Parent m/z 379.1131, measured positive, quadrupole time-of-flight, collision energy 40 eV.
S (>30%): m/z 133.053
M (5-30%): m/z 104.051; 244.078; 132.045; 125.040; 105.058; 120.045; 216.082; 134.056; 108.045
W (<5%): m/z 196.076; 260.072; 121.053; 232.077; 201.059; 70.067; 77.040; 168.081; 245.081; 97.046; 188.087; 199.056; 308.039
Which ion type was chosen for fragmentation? [M+H]+. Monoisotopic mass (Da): 378.1050. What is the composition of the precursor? C18H20FN2O4S+. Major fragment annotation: 244.078 C14H11FNO2+; 216.082 C13H11FNO+; 125.040 C7H6FO+. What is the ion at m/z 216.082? C13H11FNO+. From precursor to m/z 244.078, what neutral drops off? C4H9NO2S. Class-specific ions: 70.067 = pyrrolinium (proline/pyrrolidine immonium). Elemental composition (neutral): C18H19FN2O4S. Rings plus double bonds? 10. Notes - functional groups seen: amide; sulfonamide; benzene ring; pyrrolidine; aryl fluoride. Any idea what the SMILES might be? c1cc(NC(=O)COc2ccccc2F)ccc1S(=O)(=O)N1CCCC1.
